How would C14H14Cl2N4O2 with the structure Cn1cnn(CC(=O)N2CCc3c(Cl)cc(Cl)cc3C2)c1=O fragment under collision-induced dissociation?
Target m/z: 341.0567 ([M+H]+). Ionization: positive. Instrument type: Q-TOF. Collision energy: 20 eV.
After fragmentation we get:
m=341.057 h=100
m=112.051 h=90
m=140.046 h=29
m=202.019 h=19
m=214.020 h=2
